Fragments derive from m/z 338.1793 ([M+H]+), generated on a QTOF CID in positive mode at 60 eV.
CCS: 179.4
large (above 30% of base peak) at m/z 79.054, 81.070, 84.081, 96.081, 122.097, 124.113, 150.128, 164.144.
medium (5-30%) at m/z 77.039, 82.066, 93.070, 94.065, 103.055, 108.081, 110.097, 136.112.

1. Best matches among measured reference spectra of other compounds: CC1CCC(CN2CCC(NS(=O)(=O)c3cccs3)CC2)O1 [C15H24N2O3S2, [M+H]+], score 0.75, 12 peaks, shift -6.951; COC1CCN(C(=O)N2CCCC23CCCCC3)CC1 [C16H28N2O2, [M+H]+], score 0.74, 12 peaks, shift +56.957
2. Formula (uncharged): C18H27NO3S
3. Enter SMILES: Cc1ccc(S(=O)(=O)C2CCN(C3CCCCC3O)CC2)cc1
